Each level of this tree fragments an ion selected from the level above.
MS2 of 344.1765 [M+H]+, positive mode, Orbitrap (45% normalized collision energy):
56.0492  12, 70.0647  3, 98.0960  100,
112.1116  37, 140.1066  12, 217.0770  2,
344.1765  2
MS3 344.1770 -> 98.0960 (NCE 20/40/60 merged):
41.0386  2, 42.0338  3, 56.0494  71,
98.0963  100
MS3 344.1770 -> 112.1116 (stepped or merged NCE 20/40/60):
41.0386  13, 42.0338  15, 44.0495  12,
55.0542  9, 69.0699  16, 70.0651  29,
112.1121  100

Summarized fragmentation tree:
C19H23FN3O2+ -(C13H11FN2O2)-> C6H12N+
C19H23FN3O2+ -(C12H9FN2O2)-> C7H14N+
1. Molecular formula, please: C19H22FN3O2
2. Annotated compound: 2-{[2-(4-FLUOROPHENYL)-6-METHYLPYRIMIDIN-4-YL]OXY}-1-(4-METHYLPIPERIDIN-1-YL)ETHAN-1-ONE
3. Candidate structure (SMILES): O=C(COc1cc(C)nc(-c2ccc(F)cc2)n1)N1CCC(C)CC1
